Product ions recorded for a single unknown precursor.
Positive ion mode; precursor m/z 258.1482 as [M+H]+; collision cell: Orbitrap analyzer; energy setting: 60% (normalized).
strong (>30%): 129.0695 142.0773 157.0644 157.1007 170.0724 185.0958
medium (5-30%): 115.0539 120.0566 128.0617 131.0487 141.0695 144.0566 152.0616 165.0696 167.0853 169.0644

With [M+H]+ as the ion type, we get M = 258.1482 - 1.0073 = 257.1409.
For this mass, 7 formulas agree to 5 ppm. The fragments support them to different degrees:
C11H20ClN5 +0.8 ppm, 37%
C16H19NO2 -2.5 ppm, 99%
C7H21FN5O2P -3.0 ppm, 76%
C9H16FN7O +3.5 ppm, 97%
C8H21ClFN5O -3.7 ppm, 46%
Equal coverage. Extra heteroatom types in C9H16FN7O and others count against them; C16H19NO2 stands (-2.5 ppm, RDBE 8).
Peak-by-peak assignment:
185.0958 C13H13O+, loss of C3H7NO
170.0724 C12H10O+, loss of C4H10NO
157.0644 C11H9O+, loss of C5H11NO
142.0773 C11H10+, loss of C5H10NO2
129.0695 C10H9+, loss of C6H11NO2
Product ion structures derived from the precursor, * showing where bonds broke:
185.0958 *CC=C1CCc2ccc3c(c21)CCO3
170.0724 *C=C1CCc2ccc3c(c21)CCO3
Pretty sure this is CCC(=O)NCC=C1CCc2ccc3c(c21)CCO3 - formula checks out as C16H19NO2.
